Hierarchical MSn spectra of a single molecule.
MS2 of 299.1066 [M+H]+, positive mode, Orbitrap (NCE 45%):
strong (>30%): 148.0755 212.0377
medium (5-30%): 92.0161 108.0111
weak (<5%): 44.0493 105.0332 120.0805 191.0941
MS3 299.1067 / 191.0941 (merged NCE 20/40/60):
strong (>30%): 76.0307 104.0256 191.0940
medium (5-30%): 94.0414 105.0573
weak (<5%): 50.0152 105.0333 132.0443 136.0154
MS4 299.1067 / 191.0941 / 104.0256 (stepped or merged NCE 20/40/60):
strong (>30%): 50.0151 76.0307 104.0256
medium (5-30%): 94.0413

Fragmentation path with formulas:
C13H19N2O4S+, minus C2H6NO2S gives C11H13NO2+, minus C4H9NO gives C7H4O+
Which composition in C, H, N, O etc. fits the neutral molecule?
C13H18N2O4S
Compound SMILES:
C(O)C1CN(C(=O)c2ccc(S(=O)(=O)N(C)C)cc2)C1
